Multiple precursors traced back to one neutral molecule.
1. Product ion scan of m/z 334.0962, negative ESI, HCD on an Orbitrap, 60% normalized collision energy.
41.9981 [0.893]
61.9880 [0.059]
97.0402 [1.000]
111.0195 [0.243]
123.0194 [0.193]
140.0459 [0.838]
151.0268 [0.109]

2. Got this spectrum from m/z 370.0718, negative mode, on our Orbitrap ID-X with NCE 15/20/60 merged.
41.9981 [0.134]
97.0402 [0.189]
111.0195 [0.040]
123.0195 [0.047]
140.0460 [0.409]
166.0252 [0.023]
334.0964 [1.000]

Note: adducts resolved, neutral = 335.1035 from 334.0962 as [M-H]-, 335.1024 from 370.0718 as [M+Cl]-.
Proposed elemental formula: C16H18ClN3O3. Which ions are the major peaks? from the [M-H]- precursor, 140.0459 C5H6N3O2-, 123.0194 C5H3N2O2-, 111.0195 C4H3N2O2-, 97.0402 C4H5N2O-, 41.9981 CNO-. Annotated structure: CCCC(C(=O)NCc1cc(=O)[nH]c(=O)[nH]1)c1ccc(Cl)cc1.
